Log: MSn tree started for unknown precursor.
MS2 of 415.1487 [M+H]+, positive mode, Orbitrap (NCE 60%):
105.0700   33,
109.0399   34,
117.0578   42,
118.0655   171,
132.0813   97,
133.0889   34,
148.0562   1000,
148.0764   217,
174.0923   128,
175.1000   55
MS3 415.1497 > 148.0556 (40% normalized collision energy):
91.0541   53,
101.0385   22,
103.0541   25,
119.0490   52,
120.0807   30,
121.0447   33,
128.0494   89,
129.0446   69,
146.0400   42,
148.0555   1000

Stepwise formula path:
C22H24FN2O3S+ -(C13H17NO3S)-> C9H7FN+
1. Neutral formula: C22H23FN2O3S
2. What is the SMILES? CC(=O)N1c2ccc(S(=O)(=O)N3CC4(CCC4)c4c(F)cccc43)cc2CC1C
